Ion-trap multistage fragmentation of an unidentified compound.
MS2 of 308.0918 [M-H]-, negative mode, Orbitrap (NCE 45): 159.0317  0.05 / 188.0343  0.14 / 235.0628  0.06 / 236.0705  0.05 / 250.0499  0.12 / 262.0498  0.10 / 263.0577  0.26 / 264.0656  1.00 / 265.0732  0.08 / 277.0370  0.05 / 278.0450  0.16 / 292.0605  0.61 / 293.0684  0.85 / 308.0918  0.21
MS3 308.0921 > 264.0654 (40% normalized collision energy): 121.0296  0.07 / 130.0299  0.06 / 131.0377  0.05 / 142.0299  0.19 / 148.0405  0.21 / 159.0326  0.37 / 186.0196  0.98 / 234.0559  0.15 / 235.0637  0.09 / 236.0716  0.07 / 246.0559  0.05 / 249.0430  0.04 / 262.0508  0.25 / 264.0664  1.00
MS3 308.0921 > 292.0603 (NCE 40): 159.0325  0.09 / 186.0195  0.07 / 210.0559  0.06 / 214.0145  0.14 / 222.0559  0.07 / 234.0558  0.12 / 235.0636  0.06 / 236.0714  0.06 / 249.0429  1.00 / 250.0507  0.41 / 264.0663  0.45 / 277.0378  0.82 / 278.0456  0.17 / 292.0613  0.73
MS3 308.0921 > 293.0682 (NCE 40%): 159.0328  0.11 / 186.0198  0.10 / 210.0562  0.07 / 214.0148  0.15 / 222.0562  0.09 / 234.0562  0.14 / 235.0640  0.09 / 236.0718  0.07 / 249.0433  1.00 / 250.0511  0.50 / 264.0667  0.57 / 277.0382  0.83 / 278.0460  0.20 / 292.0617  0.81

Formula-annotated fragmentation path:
C18H14NO4- -(C2H4O)-> C16H10NO3-
C18H14NO4- -(CH4)-> C17H10NO4-
C18H14NO4- -(CH3)-> C17H11NO4-
Chemical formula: C18H15NO4. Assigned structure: COc1cc(OC)c2c(=O)c(C(=O)c3ccccc3)c[nH]c2c1. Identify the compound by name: 3-benzoyl-5,7-dimethoxyquinolin-4-ol.
